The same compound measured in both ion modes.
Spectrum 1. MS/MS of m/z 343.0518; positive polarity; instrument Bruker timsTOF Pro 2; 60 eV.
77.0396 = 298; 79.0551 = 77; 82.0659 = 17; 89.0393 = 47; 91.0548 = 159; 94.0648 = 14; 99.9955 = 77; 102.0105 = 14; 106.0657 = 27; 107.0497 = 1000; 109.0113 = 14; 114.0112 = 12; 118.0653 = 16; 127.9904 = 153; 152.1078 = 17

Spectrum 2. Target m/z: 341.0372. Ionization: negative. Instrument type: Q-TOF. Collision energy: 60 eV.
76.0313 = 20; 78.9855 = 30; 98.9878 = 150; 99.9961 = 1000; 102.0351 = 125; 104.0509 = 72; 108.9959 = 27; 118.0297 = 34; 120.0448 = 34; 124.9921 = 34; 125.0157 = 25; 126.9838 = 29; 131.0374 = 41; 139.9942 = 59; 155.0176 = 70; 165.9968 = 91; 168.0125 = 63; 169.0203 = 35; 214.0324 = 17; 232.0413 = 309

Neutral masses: 342.0445 from 343.0518 as [M+H]+, 342.0445 from 341.0372 as [M-H]-.
Write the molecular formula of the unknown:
C14H15ClN2O4S
Major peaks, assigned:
from the [M-H]- precursor, 165.9968 C7H4NO2S-, 104.0509 C7H6N-, 102.0351 C7H4N-, 99.9961 C4H3ClN-, 98.9878 C4H2ClN-
SMILES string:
O=C(NCc1ccc(S(=O)(=O)CCO)cc1)c1cc(Cl)c[nH]1
